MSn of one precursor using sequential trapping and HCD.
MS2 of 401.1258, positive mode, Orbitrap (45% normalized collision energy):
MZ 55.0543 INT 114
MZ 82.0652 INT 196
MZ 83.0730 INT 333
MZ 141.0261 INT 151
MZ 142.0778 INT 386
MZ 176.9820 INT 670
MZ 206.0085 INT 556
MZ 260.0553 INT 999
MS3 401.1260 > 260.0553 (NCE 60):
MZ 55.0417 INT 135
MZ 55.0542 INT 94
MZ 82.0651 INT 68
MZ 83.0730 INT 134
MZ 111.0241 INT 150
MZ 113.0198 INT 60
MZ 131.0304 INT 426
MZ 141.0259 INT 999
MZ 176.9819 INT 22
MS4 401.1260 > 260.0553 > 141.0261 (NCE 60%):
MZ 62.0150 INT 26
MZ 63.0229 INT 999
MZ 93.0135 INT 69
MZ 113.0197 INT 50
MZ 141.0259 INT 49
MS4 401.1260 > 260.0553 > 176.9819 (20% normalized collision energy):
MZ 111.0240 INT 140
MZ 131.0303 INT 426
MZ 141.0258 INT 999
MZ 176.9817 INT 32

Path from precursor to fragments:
C17H20F3N4O2S+ -(C6H8FN3)-> C11H12F2NO2S+ -(C5H9N)-> C6H3F2O2S+
adduct	[M+H]+
formula	C17H19F3N4O2S
smiles	Cc1ncnc(N(C)C2CCCN(S(=O)(=O)c3cc(F)cc(F)c3)C2)c1F
